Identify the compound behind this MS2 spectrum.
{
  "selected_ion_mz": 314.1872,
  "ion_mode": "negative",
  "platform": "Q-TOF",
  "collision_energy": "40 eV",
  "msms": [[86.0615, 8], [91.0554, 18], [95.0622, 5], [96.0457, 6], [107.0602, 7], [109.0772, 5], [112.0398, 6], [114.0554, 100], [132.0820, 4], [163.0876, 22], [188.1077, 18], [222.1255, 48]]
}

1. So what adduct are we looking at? [M-H]-
2. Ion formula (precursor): C18H24N3O2-
3. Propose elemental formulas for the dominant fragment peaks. 222.1255 C11H16N3O2-, 188.1077 C12H14NO-, 163.0876 C9H11N2O-, 114.0554 C5H8NO2-, 112.0398 C5H6NO2-, 107.0602 C6H7N2-, 91.0554 C7H7-, 86.0615 C4H8NO-
4. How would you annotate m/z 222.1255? C11H16N3O2-
5. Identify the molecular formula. C18H25N3O2
6. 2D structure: Cc1n[nH]c(C)c1CC(C)C(=O)NCC(O)Cc1ccccc1
